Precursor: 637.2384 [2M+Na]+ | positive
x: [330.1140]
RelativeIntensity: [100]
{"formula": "C16H21NO3S", "precursor_ion": "C32H42N2NaO6S2+", "instrument": "Bruker timsTOF Pro 2", "collision_energy": "20 eV", "ccs": "244.6"}
